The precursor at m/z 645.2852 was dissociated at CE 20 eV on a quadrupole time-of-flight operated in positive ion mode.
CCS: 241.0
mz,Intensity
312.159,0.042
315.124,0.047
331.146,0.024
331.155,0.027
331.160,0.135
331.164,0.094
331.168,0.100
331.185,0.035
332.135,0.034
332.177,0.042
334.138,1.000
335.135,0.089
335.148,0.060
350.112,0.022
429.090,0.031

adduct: [2M+Na]+
formula: C14H21N3O5
rdbe: 6
